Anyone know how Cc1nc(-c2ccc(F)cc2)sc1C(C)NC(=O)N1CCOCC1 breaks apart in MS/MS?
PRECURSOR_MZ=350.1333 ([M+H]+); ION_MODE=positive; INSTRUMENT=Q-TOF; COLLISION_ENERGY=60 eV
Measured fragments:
**strong (above 30% of base peak)** 220.060 [C12H11FNS+]; 219.039 [C11H8FN2S+]; 122.041; 193.036 [C10H8FNS+]
**medium (5-30%)** 194.043 [C10H9FNS+]; 263.065 [C13H12FN2OS+]; 206.044 [C11H9FNS+]; 139.002; 222.059; 70.029 [C3H4NO+]; 114.056 [C5H8NO2+]; 99.027; 73.011
**weak (below 5%)** 65.039; 72.003; 195.032
